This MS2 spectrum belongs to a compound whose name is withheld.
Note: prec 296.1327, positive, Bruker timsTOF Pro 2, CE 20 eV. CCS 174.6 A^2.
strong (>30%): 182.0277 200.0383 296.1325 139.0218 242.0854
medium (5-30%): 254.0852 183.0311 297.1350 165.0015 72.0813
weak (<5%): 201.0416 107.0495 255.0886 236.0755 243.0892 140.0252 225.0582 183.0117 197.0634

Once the [M+H]+ adduct is accounted for, M = 296.1327 - 1.0073 = 295.1254 Da.
Filtering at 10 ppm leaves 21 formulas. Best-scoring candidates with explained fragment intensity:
C13H15F2N5O +3.2 ppm, 77%
C15H21NO3S +4.1 ppm, 89%
C13H23F2NS2 +4.8 ppm, 43%
C16H14FN5 +7.1 ppm, 37%
Fragment-based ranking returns C15H21NO3S; error = +4.1 ppm, RDBE = 6.
Explaining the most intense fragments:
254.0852 C12H16NO3S+, loss of propene (C3H6)
242.0854 C11H16NO3S+, loss of C4H6
200.0383 C8H10NO3S+, loss of C7H12
182.0277 C8H8NO2S+, loss of C7H14O
139.0218 C7H7OS+, loss of C8H15NO2
Substructure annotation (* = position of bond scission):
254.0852 *S(=O)(=O)c1ccc(CC(=O)NC(C)C=C)cc1
242.0854 *NC(=O)Cc1ccc(S(=O)(=O)C(C)C)cc1
200.0383 *NC(=O)Cc1ccc(S(*)(=O)=O)cc1
Identified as C=CC(C)NC(=O)Cc1ccc(S(=O)(=O)C(C)C)cc1 (molecular formula C15H21NO3S).
